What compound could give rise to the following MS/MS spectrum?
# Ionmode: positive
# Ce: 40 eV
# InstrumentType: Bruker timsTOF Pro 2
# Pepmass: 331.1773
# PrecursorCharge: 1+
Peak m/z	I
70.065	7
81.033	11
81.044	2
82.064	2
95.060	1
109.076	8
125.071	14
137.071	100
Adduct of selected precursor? [M+H]+
State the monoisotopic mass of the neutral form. 330.1692
Give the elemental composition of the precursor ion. C17H23N4O3+
Which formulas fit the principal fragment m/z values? 137.071 C7H9N2O+, 125.071 C6H9N2O+, 109.076 C6H9N2+, 81.033 C5H5O+, 70.065 C4H8N+
Motif-indicating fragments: 70.065 = pyrrolinium (proline/pyrrolidine immonium)
Molecular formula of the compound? C17H22N4O3
Calculate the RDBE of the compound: 9
What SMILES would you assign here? c1ccoc1CNC(=O)C1CCCN1Cc1cnc2n1CCOC2
